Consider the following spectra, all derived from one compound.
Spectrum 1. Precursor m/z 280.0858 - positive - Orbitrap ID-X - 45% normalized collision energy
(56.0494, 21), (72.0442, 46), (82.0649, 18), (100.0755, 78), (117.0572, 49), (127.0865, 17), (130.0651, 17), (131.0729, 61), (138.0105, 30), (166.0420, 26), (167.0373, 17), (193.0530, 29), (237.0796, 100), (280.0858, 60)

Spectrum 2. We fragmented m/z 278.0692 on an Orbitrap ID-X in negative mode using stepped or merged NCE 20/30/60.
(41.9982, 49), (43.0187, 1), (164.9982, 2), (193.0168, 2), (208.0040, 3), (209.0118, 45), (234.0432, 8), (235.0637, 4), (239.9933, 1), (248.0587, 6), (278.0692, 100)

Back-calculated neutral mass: 279.0785 from 280.0858 as [M+H]+; 279.0765 from 278.0692 as [M-H]-.
1. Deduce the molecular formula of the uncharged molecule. C13H14ClN3O2
2. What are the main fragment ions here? from the [M-H]- precursor, 248.0587 C12H11ClN3O-, 235.0637 C12H12ClN2O-, 234.0432 C11H9ClN3O-, 41.9982 CNO-
3. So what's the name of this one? Imepitoin
4. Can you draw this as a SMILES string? O=C1N=C(N2CCOCC2)CN1c1ccc(Cl)cc1
